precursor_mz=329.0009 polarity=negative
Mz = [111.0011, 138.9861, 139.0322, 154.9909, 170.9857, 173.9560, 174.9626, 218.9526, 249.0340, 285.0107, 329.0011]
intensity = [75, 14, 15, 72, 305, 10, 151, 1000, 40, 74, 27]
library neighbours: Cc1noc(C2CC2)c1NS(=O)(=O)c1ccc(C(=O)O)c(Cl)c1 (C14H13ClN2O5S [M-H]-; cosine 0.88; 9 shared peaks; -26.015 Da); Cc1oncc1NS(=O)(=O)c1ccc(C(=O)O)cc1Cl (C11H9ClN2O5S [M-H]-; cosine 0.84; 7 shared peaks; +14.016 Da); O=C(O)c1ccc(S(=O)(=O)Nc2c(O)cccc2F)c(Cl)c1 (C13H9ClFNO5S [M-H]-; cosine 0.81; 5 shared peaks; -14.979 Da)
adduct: [M-H]-
formula: C12H11ClN2O5S
precursor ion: C12H10ClN2O5S-
groups: carboxylic acid; sulfonamide; benzene ring; aryl chloride
smiles: CCc1oncc1NS(=O)(=O)c1ccc(C(=O)O)c(Cl)c1
instrument: Bruker timsTOF Pro 2
collision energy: 20 eV
ccs: 166.6
